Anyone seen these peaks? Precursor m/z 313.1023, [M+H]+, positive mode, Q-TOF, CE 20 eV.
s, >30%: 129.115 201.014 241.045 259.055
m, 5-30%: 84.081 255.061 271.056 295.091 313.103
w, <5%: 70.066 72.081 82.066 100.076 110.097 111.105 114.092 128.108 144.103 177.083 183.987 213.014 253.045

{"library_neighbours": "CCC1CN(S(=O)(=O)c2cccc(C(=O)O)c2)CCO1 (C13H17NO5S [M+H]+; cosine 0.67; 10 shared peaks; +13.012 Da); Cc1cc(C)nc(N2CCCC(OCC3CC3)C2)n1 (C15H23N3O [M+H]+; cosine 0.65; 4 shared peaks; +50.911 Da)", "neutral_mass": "312.0944", "candidate_formulas": "C14H14F6O (+0.4 ppm), C14H17FN2O3S (+2.0 ppm), C16H18ClFO3 (+7.0 ppm); 56 CHNOPSFCl formulas within 10 ppm", "formula": "C14H17FN2O3S", "fragments": "259.055 C10H12FN2O3S+; 255.061 C11H12FN2O2S+; 241.045 C10H10FN2O2S+; 201.014 C7H6FN2O2S+; 129.115 C7H15NO+", "name": "2-[(2-ethyl-6-methylmorpholin-4-yl)sulfonyl]-6-fluorobenzonitrile", "smiles": "CCC1CN(S(=O)(=O)c2cccc(F)c2C#N)CC(C)O1"}
